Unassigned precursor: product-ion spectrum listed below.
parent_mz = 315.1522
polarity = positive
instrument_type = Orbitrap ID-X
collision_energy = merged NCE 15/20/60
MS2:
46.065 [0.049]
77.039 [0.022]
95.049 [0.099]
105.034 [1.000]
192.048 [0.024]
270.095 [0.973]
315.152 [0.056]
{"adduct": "[M+H]+", "formula": "C18H22N2OS", "smiles": "CN(C)Cc1sc2c(c1NC(=O)c1ccccc1)CCCC2"}
